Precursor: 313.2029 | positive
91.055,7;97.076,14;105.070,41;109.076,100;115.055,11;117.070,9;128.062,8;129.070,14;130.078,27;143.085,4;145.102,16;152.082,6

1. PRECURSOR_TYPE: [M+H]+
2. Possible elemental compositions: C15H25FN4O2 (-1.7 ppm), C18H24N4O (+2.0 ppm), C10H28N6O3S (+4.0 ppm), C11H21FN10 (+6.9 ppm); 20 CHNOPSFCl formulas within 10 ppm
3. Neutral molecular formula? C18H24N4O
4. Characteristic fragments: 91.055 = benzyl/tropylium
5. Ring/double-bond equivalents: 9
6. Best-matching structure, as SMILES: Cc1ccc2c(c1)C(NC(=O)NCc1cnn(C)c1C)C(C)C2
7. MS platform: Bruker timsTOF Pro 2
8. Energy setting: 60 eV
9. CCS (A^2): 185.1
